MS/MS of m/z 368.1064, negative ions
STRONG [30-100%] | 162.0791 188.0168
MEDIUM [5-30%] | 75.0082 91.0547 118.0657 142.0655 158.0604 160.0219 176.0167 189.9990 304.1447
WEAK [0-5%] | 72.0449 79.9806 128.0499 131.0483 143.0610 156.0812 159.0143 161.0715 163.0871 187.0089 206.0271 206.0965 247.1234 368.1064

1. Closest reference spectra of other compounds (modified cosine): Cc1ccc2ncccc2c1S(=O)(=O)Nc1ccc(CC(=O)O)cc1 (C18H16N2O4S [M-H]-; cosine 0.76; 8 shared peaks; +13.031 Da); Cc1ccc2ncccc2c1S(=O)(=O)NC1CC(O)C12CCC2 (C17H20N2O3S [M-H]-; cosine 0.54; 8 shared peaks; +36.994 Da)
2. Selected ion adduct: [M-H]-
3. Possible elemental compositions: C13H21ClF5NO3 (+1.8 ppm), C11H18ClF2N7O3 (+2.5 ppm), C19H19N3O3S (-2.8 ppm); 55 CHNOPSFCl formulas within 5 ppm
4. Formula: C19H19N3O3S
5. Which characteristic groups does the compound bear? amide, aniline nitrogen, sulfonamide, benzene ring, pyridine
6. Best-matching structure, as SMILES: CNC(=O)Cc1ccc(NS(=O)(=O)c2c(C)ccc3cccnc23)cc1
7. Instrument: Orbitrap ID-X
8. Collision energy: NCE 45%
